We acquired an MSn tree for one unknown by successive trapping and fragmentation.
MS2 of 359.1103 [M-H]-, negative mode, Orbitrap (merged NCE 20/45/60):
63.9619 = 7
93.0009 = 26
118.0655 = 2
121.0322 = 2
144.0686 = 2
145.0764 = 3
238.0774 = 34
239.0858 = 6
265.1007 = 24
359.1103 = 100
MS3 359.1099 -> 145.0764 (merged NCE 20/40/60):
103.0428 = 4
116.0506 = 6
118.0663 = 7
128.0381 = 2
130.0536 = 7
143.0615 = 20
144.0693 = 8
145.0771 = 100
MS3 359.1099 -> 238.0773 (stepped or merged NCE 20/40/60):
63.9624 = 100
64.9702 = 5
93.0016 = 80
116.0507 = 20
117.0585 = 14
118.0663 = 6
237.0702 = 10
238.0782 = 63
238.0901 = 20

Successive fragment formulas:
C15H23N2O4S2- -(C6H14O4S2)-> C9H9N2-
C15H23N2O4S2- -(C4H9O2S)-> C11H14N2O2S-
1. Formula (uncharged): C15H24N2O4S2
2. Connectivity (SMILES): CCS(=O)(=O)N1CCc2ccc(NS(=O)(=O)CC(C)C)cc2C1
